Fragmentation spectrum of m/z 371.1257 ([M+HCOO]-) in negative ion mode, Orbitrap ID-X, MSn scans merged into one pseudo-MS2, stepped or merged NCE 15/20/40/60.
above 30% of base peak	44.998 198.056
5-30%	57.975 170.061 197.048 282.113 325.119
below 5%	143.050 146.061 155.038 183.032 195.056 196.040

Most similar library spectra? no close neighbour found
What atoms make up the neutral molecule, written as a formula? C18H18N2O4
Precursor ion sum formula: C19H19N2O6-
Fragment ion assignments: 325.119 C18H17N2O4-, 282.113 C17H16NO3-, 198.056 C12H8NO2-, 197.048 C12H7NO2-, 196.040 C12H6NO2-, 183.032 C11H5NO2-, 170.061 C11H8NO-
Detected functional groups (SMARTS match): amide; benzene ring
Proposed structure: Cn1c(C(=O)NCC2CCCO2)cc2c(=O)oc3ccccc3c21
Chemical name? 1-METHYL-4-OXO-N-[(OXOLAN-2-YL)METHYL]-1H,4H-CHROMENO[4,3-B]PYRROLE-2-CARBOXAMIDE
